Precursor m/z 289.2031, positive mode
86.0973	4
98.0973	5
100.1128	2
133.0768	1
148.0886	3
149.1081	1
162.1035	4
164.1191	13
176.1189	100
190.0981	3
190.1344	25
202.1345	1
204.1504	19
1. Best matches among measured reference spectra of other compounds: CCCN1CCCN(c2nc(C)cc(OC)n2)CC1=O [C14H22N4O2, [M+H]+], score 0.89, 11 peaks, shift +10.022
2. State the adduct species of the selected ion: [M+H]+
3. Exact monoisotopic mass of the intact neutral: 288.1950
4. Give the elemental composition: C16H24N4O
5. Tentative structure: CCCN1CCCN(c2ncc3c(n2)CCCC3)CC1=O
6. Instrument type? Bruker timsTOF Pro 2
7. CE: 40 eV
8. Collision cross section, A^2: 168.0
